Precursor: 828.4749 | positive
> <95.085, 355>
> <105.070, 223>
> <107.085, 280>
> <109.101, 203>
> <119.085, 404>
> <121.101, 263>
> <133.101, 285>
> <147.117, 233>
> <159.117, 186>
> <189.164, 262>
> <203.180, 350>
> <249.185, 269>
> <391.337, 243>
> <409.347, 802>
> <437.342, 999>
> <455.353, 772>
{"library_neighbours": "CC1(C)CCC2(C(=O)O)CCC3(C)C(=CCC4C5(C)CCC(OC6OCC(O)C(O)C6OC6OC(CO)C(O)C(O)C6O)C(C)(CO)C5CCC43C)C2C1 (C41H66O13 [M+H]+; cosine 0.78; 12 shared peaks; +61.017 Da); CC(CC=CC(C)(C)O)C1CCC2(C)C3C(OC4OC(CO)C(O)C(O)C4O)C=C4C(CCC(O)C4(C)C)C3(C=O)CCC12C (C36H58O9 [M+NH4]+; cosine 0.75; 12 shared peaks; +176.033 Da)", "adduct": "[M+NH4]+", "formula": "C42H66O15", "rdbe": "10", "np_class": "Terpenoids > Triterpenoids", "groups": "carboxylic acid, ester, alcohol, glycoside", "smiles": "CC1(C)CCC2(C(=O)OC3OC(CO)C(O)C(O)C3O)CCC3(C)C(=CCC4C5(C)CC(O)C(OC6OC(C(=O)O)C(O)C(O)C6O)C(C)(C)C5CCC43C)C2C1", "reported_from": "Galium rivale", "instrument": "Orbitrap ID-X", "collision_energy": "stepped or merged NCE 15/20/60"}
